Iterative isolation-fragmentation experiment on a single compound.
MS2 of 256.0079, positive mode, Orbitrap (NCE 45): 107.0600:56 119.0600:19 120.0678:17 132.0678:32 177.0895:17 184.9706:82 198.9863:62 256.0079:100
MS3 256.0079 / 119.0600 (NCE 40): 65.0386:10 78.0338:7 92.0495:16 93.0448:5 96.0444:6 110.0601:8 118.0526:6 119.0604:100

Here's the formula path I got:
C9H11BrN3O+, minus C2H4BrNO gives C7H7N2+
1. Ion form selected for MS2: [M+H]+
2. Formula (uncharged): C9H10BrN3O
3. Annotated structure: O=C1CN(c2cncc(Br)c2)CCN1
